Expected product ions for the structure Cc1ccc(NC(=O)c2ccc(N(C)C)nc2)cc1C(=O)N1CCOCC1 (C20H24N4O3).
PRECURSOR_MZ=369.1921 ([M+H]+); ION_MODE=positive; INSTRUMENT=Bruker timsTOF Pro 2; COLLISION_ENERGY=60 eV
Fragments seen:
+ (up to 5%): m/z 106.0530 79.0423 80.0498 93.0576 92.0499
++ (5 to 30%): m/z 94.0656 121.0766
+++ (over 30%): m/z 149.0715
CCS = 187.3
